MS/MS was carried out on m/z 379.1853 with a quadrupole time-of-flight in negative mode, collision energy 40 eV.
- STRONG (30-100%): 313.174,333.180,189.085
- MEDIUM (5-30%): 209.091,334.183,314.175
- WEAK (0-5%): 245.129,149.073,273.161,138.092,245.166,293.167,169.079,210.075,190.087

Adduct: [M+HCOO]-. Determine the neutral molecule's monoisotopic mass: 334.1868. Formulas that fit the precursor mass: C16H25F3N2O2 (+0.9 ppm), C9H25F3N8S (-1.2 ppm), C11H23F5N6 (-10.0 ppm); 28 CHNOPSFCl formulas within 10 ppm. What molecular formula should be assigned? C16H25F3N2O2. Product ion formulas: 333.180 C16H24F3N2O2-; 313.174 C16H23F2N2O2-; 209.091 C8H12F3N2O-. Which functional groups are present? amide, alcohol, tertiary amine, piperidine, trifluoromethyl. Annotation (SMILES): O=C(NC1C2CCC(C2)C1CO)C1CCN(CC(F)(F)F)CC1.
